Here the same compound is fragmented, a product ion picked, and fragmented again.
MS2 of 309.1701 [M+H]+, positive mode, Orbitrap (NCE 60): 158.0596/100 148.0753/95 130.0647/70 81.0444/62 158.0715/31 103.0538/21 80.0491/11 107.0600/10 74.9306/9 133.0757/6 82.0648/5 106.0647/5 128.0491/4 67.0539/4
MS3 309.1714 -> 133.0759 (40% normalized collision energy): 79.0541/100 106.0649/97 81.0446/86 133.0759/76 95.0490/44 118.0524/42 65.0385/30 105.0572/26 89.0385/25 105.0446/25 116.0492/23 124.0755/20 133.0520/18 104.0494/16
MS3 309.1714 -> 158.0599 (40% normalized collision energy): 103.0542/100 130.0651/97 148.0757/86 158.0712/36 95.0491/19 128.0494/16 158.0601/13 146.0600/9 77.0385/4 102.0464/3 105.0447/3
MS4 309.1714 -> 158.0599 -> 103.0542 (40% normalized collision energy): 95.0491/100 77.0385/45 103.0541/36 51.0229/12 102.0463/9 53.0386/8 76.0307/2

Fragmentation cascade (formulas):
C18H21N4O+ -(C10H12N2O)-> C8H9N2+
C18H21N4O+ -(C8H13N3)-> C10H8NO+ -(C2HNO)-> C8H7+
Formula	C18H20N4O
Smiles	Cn1ccc2c(C(=O)N3CCCC(c4cn[nH]c4)C3)cccc21
